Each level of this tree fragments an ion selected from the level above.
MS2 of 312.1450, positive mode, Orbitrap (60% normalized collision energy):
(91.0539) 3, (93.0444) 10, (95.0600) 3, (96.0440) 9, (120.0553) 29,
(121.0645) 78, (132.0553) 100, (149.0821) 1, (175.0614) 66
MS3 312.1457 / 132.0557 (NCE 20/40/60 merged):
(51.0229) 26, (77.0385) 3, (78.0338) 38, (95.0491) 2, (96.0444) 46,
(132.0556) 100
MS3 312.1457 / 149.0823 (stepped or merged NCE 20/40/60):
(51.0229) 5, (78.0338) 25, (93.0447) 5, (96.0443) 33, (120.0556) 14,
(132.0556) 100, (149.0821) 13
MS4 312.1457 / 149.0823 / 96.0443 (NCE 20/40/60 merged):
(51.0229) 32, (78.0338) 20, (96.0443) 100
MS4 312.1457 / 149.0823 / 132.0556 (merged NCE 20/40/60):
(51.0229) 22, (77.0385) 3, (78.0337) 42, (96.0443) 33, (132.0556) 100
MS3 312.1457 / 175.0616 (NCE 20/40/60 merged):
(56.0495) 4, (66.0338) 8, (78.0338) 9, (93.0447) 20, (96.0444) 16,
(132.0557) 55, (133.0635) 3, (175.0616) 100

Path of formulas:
C16H18N5O2+, minus C9H12N2O2 gives C7H6N3+
C16H18N5O2+, minus C9H9NO2 gives C7H9N4+, minus H3N gives C7H6N3+
C16H18N5O2+, minus C8H11NO gives C8H7N4O+
adduct: [M+H]+
formula: C16H17N5O2
smiles: c1cccc2nnc(CNC(=O)NCc3ccc(OC)cc3)n12
